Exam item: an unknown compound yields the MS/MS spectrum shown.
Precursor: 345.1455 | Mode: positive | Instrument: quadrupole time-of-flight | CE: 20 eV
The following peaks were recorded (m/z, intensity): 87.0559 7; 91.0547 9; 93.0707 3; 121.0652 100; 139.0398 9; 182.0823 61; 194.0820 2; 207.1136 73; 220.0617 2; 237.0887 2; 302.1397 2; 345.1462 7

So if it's [M+H]+, the molecule itself is 345.1455 - 1.0073 = 344.1382 Da.
Of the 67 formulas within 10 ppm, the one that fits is C18H20N2O5 (+2.9 ppm, RDBE 10).
The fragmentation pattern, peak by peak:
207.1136 C11H15N2O2+, loss of C7H6O3
182.0823 C9H12NO3+, loss of C9H9NO2
139.0398 C7H7O3+, loss of C11H14N2O2
121.0652 C8H9O+, loss of C10H12N2O4
91.0547 C7H7+, loss of C11H14N2O5; benzyl/tropylium
87.0559 C3H7N2O+, loss of C15H14O4
Solution: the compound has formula C18H20N2O5 and SMILES COc1ccccc1CNC(=O)NCCOc1ccc2c(c1)OCO2.
